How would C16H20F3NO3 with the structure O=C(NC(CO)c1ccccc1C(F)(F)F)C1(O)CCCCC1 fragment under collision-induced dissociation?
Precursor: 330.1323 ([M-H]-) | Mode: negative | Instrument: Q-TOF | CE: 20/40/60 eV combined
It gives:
#	m/z	Height	label
1	95.050	2	C6H7O-
2	97.066	6	C6H9O-
3	142.030	8	C9H4NO-
4	145.027	56	C7H4F3-
5	162.037	7	C9H5FNO-
6	300.122	100	C15H17F3NO2-
7	330.133	2	C16H19F3NO3-
CCS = 174.2
